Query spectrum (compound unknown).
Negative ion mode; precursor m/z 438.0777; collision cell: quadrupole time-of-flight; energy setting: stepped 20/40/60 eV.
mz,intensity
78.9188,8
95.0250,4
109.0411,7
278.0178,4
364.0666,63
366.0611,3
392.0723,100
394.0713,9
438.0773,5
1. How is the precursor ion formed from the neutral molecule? [M+HCOO]-
2. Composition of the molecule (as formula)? C16H20BrN5O2
3. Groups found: amide, primary amine, benzene ring, aryl bromide
4. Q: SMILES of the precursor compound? NCCn1cc(C(=O)NC2(c3ccc(Br)cc3)CCOCC2)nn1
